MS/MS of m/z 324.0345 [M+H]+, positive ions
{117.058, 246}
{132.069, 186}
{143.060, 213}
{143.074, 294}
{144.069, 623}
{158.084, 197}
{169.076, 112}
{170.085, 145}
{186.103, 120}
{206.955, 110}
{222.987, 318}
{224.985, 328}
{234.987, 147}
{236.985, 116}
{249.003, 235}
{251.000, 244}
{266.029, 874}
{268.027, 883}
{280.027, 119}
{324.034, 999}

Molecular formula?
C13H14BrN3O2
Which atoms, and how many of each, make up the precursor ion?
C13H15BrN3O2+
Give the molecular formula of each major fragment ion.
266.029 C11H13BrN3+, 222.987 C9H8BrN2+, 144.069 C9H8N2+
Compound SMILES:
N#Cc1cc(Br)ccc1N1CCN(C(=O)CO)CC1
Title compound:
5-bromo-2-[4-(2-hydroxyacetyl)piperazin-1-yl]benzonitrile
MS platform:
Bruker timsTOF Pro 2
Collision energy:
stepped 20/40/60 eV
CCS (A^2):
161.9
